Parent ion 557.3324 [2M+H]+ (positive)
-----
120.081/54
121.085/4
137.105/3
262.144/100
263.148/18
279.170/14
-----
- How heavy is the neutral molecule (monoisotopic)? 278.1630
- Give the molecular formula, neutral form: C15H22N2O3
- Unsaturation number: 6
- Resolved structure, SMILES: c1(NC(=O)C2(CO)CCOCC2)ccc(C(C)N)cc1
- Instrument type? Bruker timsTOF Pro 2
- Collision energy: stepped 20/40/60 eV
- Collision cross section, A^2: 238.4
